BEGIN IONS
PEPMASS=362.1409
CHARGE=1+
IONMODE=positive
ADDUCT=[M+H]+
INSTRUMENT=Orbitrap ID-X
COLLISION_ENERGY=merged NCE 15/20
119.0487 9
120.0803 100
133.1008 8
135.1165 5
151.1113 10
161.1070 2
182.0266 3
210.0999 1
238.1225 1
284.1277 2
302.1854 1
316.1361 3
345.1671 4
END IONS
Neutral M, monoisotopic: 361.1348
Ion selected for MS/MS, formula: C19H24NO4S+
Which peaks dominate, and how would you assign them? 316.1361 C18H22NO2S+, 135.1165 C10H15+, 133.1008 C10H13+, 120.0803 C8H10N+, 119.0487 C8H7O+
The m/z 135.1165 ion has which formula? C10H15+
Detected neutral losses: CH2O2 (formic acid (or H2O + CO)) to 316.1361
Which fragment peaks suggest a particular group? 120.0803 = phenylalanine immonium
Which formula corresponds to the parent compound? C19H23NO4S
How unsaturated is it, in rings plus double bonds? 9
Which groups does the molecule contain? carboxylic acid; sulfonamide; benzene ring
Any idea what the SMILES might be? Cc1cc(C)c(C)c(S(=O)(=O)NC(Cc2ccccc2)C(=O)O)c1C
Name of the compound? ((2,3,5,6-tetramethylphenyl)sulfonyl)phenylalanine
